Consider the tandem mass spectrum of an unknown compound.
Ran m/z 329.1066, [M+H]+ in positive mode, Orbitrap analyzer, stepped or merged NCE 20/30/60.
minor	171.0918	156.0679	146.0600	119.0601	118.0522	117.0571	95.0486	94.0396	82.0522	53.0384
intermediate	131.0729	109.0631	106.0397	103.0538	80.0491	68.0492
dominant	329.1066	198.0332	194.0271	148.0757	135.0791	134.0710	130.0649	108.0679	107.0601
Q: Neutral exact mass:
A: 328.0994
Q: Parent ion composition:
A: C16H17N4O2S+
Q: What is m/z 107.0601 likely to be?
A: C6H7N2+
Q: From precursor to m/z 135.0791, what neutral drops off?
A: C9H8NO2S
Q: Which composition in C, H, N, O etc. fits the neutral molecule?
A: C16H16N4O2S
Q: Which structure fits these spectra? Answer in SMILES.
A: Cn1ccc2cccc(S(=O)(=O)Nc3cnc(C4CC4)nc3)c21
